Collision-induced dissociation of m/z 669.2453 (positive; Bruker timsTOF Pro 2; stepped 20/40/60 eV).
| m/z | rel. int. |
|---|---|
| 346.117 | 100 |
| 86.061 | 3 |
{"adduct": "[2M+Na]+", "formula": "C18H17N3O3", "smiles": "O=C(Cc1ccc2ccccc2c1)N1CCOCC1c1ncon1"}
